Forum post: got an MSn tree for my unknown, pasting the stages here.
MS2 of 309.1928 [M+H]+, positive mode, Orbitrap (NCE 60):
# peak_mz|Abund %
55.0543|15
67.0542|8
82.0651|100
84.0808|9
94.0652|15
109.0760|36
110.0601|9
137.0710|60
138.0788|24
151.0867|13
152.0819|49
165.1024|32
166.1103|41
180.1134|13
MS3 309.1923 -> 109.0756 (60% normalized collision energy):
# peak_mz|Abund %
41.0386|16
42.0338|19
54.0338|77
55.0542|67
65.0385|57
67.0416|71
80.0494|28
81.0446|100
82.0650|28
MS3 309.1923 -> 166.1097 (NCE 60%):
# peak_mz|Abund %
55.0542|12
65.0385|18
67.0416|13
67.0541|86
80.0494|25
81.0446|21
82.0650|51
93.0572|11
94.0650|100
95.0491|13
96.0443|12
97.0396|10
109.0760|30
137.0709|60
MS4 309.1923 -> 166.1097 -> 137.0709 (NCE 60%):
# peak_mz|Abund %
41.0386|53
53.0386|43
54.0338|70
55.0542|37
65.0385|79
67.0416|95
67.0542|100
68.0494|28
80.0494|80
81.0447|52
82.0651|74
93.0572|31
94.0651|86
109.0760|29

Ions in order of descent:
C15H25N4O3+ -(C9H16N2O3)-> C6H9N2+
C15H25N4O3+ -(C6H11N2O2)-> C9H14N2O+ -(C2H5)-> C7H9N2O+
FORMULA	C15H24N4O3
SMILES	CCNC(=O)N1CCCCC1c1nnc(C2CCOCC2)o1
